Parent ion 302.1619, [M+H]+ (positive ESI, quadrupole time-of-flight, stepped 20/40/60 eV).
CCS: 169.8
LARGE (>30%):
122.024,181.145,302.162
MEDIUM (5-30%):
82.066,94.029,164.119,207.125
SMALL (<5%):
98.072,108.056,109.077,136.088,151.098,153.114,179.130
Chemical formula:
C15H19N5O2
Anyone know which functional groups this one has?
amide; phenol; pyridine; piperidine
SMILES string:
CCn1cnnc1C1CCN(C(=O)c2ccc(O)nc2)CC1
